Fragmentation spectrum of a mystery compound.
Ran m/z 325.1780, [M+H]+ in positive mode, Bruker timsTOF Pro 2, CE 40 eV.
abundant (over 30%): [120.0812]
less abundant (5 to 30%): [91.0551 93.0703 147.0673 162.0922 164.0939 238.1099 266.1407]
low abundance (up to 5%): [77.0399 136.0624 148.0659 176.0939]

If [M+H]+ is correct, the neutral compound is 325.1780 - 1.0073 = 324.1707 Da.
Considering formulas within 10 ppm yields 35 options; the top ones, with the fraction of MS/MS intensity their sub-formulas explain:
C14H21FN6O2 -0.9 ppm, 97%
C15H25N4O2P -2.4 ppm, 79%
C17H20N6O +2.7 ppm, 97%
C16H24N2O5 +6.8 ppm, 83%
C14H24N6OS -7.7 ppm, 84%
Tie-break: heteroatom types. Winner C17H20N6O (+2.7 ppm, RDBE 11); runner-up C14H21FN6O2 needs more element kinds.
Explained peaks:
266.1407 C15H16N5+, loss of C2H5NO
238.1099 C13H12N5+, loss of C4H9NO
164.0939 C7H10N5+, loss of C10H11NO
162.0922 C10H12NO+, loss of C7H9N5
147.0673 C7H7N4+, loss of C10H14N2O
136.0624 C5H6N5+, loss of C12H15NO; protonated adenine
120.0812 C8H10N+, loss of C9H11N5O
93.0703 C7H9+, loss of C10H12N6O
91.0551 C7H7+, loss of C10H14N6O; benzyl/tropylium
Portions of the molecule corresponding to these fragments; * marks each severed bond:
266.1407 *Cc1ccc(CNc2ncnc3c2ncn3CC)cc1
164.0939 *Nc1ncnc2c1ncn2CC
162.0922 *Cc1ccc(CNC(C)=O)cc1
147.0673 *c1ncnc2c1ncn2CC
Candidate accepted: c1nc2c(NCc3ccc(CNC(C)=O)cc3)ncnc2n1CC, C17H20N6O.
